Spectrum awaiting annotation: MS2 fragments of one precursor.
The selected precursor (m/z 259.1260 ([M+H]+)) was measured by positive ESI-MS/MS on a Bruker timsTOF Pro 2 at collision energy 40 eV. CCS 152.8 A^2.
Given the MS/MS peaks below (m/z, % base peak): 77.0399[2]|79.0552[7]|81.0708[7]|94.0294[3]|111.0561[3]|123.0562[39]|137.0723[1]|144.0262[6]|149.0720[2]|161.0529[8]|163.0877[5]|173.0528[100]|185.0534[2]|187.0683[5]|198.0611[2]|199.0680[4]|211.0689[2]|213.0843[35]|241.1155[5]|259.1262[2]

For [M+H]+ the neutral molecule weighs 259.1260 - 1.0073 = 258.1187.
Mass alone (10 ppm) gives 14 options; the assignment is C12H16F2N2O2, error +2.9 ppm, RDBE 5.
Explained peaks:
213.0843 C10H11F2N2O+, loss of C2H6O
173.0528 C7H7F2N2O+, loss of C5H10O
161.0529 C6H7F2N2O+, loss of C6H10O
144.0262 C6H4F2NO+, loss of C6H13NO
81.0708 C6H9+, loss of C6H8F2N2O2
Fragment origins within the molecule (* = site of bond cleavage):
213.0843 *C1CCCN1c1ccc(OC(F)F)cn1
173.0528 *CN(*)c1ccc(OC(F)F)cn1
161.0529 *N(*)c1ccc(OC(F)F)cn1
144.0262 *c1ccc(OC(F)F)cn1
Formula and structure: C12H16F2N2O2; OCCC1CCCN1c1ccc(OC(F)F)cn1
